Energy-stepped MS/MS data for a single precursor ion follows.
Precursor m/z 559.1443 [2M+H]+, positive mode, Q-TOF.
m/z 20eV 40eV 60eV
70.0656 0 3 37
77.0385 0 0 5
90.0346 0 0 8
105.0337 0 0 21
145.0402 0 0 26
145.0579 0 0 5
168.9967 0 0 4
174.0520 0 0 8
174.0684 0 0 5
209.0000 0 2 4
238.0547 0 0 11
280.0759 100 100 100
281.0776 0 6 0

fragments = 145.0402 C8H5N2O+, 70.0656 C4H8N+
formula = C12H13N3O3S
smiles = O=S(=O)(c1cccc(-c2nnco2)c1)N1CCCC1
